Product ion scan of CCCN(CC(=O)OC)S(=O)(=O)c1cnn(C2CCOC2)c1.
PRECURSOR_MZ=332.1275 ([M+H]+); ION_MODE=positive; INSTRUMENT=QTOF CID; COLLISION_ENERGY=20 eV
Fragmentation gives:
strong (>30%): 166.054 [C5H12NO3S+] 201.033 [C7H9N2O3S+] 272.107 [C11H18N3O3S+] 332.127 [C13H22N3O5S+]
medium (5-30%): 124.007 [C2H6NO3S+] 130.087 [C6H12NO2+]
weak (<5%): 168.051
CCS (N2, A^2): 175.5
